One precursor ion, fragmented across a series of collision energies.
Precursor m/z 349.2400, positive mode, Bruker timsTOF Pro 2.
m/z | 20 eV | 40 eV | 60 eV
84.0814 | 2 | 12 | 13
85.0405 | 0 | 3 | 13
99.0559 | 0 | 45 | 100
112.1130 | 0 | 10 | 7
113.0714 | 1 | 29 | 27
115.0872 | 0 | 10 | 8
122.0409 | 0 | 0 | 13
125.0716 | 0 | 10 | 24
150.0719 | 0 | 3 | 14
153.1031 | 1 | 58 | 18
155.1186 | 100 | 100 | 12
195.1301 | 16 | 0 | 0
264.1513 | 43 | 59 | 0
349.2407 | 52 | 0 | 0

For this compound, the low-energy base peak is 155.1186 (C8H15N2O+) and the high-energy base peak is 99.0559 (C4H7N2O+).
1. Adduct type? [M+H]+
2. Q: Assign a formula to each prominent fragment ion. 264.1513 C14H19FN3O+; 195.1301 C11H16FN2+; 155.1186 C8H15N2O+; 153.1031 C8H13N2O+; 150.0719 C9H9FN+; 125.0716 C6H9N2O+; 122.0409 C7H5FN+; 113.0714 C5H9N2O+
3. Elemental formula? C19H29FN4O
4. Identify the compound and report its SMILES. CCN(CCNC(=O)N1CCC(Nc2ccccc2F)CC1)C1CC1
5. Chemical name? N-{2-[cyclopropyl(ethyl)amino]ethyl}-4-[(2-fluorophenyl)amino]piperidine-1-carboxamide
